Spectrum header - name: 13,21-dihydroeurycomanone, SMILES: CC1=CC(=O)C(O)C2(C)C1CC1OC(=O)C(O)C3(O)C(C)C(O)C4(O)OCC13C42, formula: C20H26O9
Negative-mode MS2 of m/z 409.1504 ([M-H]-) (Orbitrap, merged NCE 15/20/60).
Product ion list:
137.0604 / 40 "C8H9O2-"
139.0761 / 40 "C8H11O2-"
191.1076 / 16 "C12H15O2-"
277.1069 / 16 "C15H17O5-"
289.1436 / 100 "C17H21O4-"
317.1383 / 76 "C18H21O5-"
361.1282 / 45 "C19H21O7-"
391.1391 / 27 "C20H23O8-"
